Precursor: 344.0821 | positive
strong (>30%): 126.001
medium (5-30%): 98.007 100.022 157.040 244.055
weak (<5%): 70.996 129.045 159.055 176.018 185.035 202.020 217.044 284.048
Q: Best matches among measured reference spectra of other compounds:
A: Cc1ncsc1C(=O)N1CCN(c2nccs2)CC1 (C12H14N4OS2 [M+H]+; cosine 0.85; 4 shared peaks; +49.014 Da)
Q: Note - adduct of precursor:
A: [M+H]+
Q: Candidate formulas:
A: C15H13N5O3S (+2.7 ppm), C18H9F4N3 (+4.6 ppm), C12H14F5N3OS (-8.6 ppm); 94 CHNOPSFCl formulas within 10 ppm
Q: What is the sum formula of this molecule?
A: C15H13N5O3S
Q: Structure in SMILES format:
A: COC(=O)c1cn(-c2cccc(NC(=O)c3scnc3C)c2)nn1
Q: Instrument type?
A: Bruker timsTOF Pro 2
Q: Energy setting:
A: 40 eV
Q: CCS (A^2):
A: 186.5
